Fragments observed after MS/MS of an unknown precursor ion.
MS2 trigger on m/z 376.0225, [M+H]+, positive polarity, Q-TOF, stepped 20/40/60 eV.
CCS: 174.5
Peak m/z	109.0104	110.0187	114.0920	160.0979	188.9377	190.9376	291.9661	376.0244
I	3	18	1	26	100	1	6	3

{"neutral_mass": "375.0140", "formula": "C14H18BrNO4S", "smiles": "CC(C(=O)N(CC(=O)O)C1CCOCC1)c1ccc(Br)s1"}
